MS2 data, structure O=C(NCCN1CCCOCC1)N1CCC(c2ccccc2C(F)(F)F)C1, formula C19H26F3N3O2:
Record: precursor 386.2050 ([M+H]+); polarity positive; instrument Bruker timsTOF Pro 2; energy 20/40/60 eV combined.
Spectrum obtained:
99.056 : 7 [C4H7N2O+]
127.087 : 7 [C6H11N2O+]
143.082 : 9 [C6H11N2O2+]
159.042 : 11 [C8H6F3+]
159.061 : 6 [C11H8F+]
164.044 : 4
171.113 : 56 [C8H15N2O2+]
179.067 : 10
199.074 : 20 [C11H10F3+]
216.100 : 7 [C11H13F3N+]
285.122 : 100 [C14H16F3N2O+]
386.206 : 75 [C19H27F3N3O2+]
